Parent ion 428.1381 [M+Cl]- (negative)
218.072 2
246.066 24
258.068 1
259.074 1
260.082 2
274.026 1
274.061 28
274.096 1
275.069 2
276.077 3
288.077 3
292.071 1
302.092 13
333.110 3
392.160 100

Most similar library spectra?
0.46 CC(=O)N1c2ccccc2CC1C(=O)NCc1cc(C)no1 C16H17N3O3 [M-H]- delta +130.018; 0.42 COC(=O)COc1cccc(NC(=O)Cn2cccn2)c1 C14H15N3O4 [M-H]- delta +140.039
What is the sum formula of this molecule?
C22H23N3O4
MS2 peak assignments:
392.160 C22H22N3O4-, 302.092 C18H12N3O2-, 288.077 C17H10N3O2-, 274.061 C16H8N3O2-, 246.066 C15H8N3O-
Can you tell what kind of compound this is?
Organoheterocyclic compounds > Diazanaphthalenes > Benzodiazines
Key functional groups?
methoxy, aniline nitrogen, benzene ring, pyrimidine, alkyne
Assigned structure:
C#Cc1cccc(Nc2ncnc3cc(OCCOC)c(OCCOC)cc23)c1
Compound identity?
Erlotinib
MS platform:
Orbitrap ID-X
Energy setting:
NCE 15/20/60 merged
